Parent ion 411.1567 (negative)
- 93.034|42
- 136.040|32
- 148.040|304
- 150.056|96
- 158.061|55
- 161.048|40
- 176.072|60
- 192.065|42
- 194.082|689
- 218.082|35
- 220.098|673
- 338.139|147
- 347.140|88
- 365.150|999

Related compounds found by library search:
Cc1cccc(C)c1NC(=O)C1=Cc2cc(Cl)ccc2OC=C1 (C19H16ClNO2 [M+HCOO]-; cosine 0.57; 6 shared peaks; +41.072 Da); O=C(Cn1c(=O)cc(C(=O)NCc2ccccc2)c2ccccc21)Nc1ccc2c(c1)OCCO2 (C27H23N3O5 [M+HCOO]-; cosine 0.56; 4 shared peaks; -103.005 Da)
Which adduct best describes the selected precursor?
[M+HCOO]-
Molecular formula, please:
C21H22N2O4
Best-matching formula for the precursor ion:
C22H23N2O6-
Structure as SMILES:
Cc1ccccc1-c1cnc(COc2cccc(C(=O)NCC(C)O)c2)o1
MS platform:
Bruker timsTOF Pro 2
Which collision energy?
20/40/60 eV combined
CCS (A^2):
210.0
